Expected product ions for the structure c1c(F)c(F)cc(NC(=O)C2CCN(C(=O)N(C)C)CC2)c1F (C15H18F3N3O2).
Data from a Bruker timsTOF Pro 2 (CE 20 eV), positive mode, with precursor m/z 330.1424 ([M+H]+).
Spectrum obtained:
ABUNDANT (> 30 %)	285.0850 / 112.0762 / 330.1425
LESS ABUNDANT (5–30 %)	257.0901 / 183.1136 / 72.0447 / 241.0946 / 242.0818
Ion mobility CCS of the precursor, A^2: 173.0
